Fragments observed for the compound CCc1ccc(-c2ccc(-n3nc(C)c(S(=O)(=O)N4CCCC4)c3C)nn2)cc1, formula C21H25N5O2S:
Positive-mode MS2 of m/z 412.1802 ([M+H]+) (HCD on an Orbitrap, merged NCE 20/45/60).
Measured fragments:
strong (>30%): 224.1182 412.1796
medium (5-30%): 72.0805 183.0915 185.1071 226.1338 236.1182 293.1400 323.0960 341.1062
weak (<5%): 155.0600 235.1225 249.1385 278.1528 279.1604 295.1556
